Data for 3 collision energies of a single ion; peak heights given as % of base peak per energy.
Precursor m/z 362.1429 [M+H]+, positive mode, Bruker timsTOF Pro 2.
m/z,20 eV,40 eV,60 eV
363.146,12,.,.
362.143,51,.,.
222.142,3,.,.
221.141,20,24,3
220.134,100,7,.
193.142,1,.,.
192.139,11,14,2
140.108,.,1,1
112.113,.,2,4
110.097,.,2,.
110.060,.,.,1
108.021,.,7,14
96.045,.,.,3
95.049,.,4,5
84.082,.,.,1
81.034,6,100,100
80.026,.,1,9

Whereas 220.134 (C13H18NO2+) is the most intense fragment under gentle conditions, 81.034 (C5H5O+) prevails under harsh ones.
Major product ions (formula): 221.141 C13H19NO2+; 220.134 C13H18NO2+; 192.139 C12H18NO+; 108.021 C6H4O2+; 81.034 C5H5O+
Which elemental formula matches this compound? C19H23NO4S
In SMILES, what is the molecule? c1cc(C(=O)N2CCCCCCC2)oc1CS(=O)(=O)c1ccccc1
